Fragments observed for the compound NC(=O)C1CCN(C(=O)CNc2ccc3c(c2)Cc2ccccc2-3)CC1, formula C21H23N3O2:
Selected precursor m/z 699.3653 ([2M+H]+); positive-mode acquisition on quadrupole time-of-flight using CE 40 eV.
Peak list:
strong (>30%): 350.1873 [C21H24N3O2+]
medium (5-30%): 129.1023 [C6H13N2O+] 194.0978 [C14H12N+]
weak (<5%): 194.0919
